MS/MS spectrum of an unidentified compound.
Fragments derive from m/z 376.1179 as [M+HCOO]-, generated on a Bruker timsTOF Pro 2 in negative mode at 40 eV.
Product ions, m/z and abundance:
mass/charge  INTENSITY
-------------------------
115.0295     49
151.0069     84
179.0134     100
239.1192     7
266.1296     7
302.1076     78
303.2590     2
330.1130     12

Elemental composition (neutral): C16H18ClN5O
Tentative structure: O=C(NC12CCC(CC1)CC2)c1ccc(-n2cnnn2)cc1Cl
